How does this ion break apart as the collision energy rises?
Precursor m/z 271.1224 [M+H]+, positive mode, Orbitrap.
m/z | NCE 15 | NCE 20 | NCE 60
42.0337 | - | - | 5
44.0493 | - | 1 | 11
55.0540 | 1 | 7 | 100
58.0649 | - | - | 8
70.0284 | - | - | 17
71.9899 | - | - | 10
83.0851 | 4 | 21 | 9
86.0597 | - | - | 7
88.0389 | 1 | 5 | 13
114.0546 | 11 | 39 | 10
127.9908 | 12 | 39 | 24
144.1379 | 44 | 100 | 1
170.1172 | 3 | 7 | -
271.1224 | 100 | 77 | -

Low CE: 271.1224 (C11H19N4O2S+) most intense. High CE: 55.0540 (C4H7+) most intense.
Determine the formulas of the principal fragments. 144.1379 C8H18NO+; 127.9908 C3H2N3OS+; 114.0546 C5H8NO2+; 88.0389 C3H6NO2+; 83.0851 C6H11+; 70.0284 C3H4NO+; 55.0540 C4H7+; 44.0493 C2H6N+. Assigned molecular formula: C11H18N4O2S. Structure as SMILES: CC(C)CC1COCCN1C(=O)Nc1cnns1.
